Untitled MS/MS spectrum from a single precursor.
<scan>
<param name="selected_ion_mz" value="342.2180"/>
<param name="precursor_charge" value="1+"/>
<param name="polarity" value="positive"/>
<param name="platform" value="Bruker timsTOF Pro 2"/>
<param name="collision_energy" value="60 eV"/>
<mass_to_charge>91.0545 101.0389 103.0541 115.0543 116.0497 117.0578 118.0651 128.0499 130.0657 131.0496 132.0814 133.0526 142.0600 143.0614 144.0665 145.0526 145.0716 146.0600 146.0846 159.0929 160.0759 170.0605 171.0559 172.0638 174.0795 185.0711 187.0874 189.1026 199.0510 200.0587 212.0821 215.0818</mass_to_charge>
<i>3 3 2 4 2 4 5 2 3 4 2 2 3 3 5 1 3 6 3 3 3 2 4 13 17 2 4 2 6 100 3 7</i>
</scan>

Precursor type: [M+H]+. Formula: C20H27N3O2. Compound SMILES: c1(C(=O)N(C)C2CCC(C)(C)C2)cn(C)nc1-c1ccccc1OC. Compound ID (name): N-(3,3-dimethylcyclopentyl)-3-(2-methoxyphenyl)-N,1-dimethyl-1H-pyrazole-4-carboxamide.
